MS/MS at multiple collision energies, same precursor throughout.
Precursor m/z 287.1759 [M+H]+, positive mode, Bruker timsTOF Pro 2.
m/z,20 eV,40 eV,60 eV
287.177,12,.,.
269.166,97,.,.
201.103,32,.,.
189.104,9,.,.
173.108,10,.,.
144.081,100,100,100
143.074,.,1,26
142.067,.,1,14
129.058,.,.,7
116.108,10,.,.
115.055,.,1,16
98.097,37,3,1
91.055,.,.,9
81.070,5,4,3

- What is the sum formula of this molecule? C17H22N2O2
- Inferred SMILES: Cc1cccc2c(CC(=O)NCC3CCCC3O)c[nH]c12
